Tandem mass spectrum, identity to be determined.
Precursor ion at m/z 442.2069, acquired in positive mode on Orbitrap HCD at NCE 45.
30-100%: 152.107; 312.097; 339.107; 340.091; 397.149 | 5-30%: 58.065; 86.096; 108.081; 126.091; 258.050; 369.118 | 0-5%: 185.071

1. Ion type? [M+H]+
2. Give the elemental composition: C23H28FN5OS
3. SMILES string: CN(C)CCCNC(=O)C1CCN(c2nc3ccc(-c4ccccc4F)nc3s2)CC1
4. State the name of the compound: N-[3-(DIMETHYLAMINO)PROPYL]-1-[5-(2-FLUOROPHENYL)-[1,3]THIAZOLO[5,4-B]PYRIDIN-2-YL]PIPERIDINE-4-CARBOXAMIDE
